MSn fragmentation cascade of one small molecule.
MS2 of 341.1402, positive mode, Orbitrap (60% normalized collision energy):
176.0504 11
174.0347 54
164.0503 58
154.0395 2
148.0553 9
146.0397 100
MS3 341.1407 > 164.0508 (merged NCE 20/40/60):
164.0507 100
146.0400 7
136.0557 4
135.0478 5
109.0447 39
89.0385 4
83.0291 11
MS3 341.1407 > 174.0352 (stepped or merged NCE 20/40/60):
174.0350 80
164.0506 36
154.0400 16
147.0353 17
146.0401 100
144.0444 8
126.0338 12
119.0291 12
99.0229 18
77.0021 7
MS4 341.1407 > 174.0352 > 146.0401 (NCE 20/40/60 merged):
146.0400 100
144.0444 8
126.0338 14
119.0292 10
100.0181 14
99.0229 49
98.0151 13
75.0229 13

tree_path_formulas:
C18H18FN4O2+ -(C8H13N3O)-> C10H5FNO+ -(CO)-> C9H5FN+
{"adduct": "[M+H]+", "formula": "C18H17FN4O2", "smiles": "Cc1nc(C2CCCCN2C(=O)c2cnc3ccc(F)cc3c2)no1"}
